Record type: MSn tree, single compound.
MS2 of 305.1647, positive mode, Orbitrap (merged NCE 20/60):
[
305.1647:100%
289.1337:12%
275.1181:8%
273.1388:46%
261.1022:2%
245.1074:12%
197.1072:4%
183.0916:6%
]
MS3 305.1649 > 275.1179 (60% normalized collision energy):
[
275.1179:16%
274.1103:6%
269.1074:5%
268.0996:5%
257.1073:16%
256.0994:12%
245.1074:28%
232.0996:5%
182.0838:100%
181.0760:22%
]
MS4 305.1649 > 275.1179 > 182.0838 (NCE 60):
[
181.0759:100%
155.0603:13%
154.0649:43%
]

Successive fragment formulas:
C20H21N2O+ -(C2H6)-> C18H15N2O+ -(C6H5O)-> C12H10N2+
1. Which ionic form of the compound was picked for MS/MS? [M+H]+
2. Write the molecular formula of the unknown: C20H20N2O
3. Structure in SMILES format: c1ccc2c(Nc3ccccc3OC)c3c(nc2c1)CCCC3
